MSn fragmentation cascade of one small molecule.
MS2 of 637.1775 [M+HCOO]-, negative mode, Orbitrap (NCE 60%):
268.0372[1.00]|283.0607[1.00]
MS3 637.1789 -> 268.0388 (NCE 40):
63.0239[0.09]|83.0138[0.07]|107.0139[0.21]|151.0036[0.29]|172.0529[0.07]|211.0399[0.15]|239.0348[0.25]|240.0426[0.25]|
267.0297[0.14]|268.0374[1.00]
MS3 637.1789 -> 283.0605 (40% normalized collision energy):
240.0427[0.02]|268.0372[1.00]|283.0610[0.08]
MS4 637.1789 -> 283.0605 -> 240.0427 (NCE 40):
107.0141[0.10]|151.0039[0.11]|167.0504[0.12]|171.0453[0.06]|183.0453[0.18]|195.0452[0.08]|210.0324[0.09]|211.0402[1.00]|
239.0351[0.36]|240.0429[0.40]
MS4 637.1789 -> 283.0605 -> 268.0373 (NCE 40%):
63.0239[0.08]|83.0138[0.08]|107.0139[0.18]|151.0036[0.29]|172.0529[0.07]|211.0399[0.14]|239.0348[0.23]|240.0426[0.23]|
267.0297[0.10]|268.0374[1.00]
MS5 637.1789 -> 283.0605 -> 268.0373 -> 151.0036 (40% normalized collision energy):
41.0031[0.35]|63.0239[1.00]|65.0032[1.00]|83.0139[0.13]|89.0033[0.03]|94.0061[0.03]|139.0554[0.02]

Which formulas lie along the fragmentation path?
C29H33O16- -(C14H25O11)-> C15H8O5-
C29H33O16- -(C13H22O11)-> C16H11O5- -(C2H3O)-> C14H8O4-
C29H33O16- -(C13H22O11)-> C16H11O5- -(CH3)-> C15H8O5-
FORMULA: C28H32O14
CLASS: Phenylpropanoids and polyketides / Flavonoids
NP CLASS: Shikimates and Phenylpropanoids / Flavonoids
SMILES: C1(Oc2cc(O)c3c(=O)cc(-c4ccc(OC)cc4)oc3c2)OC(COC2OC(C)C(O)C(O)C2O)C(O)C(O)C1O
NAME: Linarin
REPORTED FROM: Buddleja officinalis, Cirsium japonicum, Chrysanthemum x morifolium and 29 more
